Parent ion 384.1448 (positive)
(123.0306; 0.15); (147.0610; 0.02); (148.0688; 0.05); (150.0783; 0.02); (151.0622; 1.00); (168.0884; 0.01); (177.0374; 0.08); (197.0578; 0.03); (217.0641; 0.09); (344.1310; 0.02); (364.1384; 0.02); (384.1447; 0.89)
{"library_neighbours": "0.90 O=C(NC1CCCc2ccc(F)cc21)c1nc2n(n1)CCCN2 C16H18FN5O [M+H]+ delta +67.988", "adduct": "[M+H]+", "formula": "C17H17F4N5O", "smiles": "N1CCCn2nc(C(=O)N3CCCC3c3cccc(C(F)(F)F)c3F)nc21", "instrument": "Bruker timsTOF Pro 2", "collision_energy": "stepped 20/40/60 eV", "ccs": "179.7"}
